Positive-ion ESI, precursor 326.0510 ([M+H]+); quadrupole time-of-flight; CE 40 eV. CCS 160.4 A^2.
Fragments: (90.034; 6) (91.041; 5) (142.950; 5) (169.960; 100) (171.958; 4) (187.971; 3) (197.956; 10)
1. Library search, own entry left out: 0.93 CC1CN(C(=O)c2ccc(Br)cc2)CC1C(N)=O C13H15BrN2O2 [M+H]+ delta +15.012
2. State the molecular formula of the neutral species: C13H16BrN3O2
3. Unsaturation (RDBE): 7
4. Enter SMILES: N1CCC(N(CC)C(=O)c2nc(C)ccc2Br)C1=O
5. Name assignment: 3-bromo-N-ethyl-6-methyl-N-(2-oxopyrrolidin-3-yl)pyridine-2-carboxamide
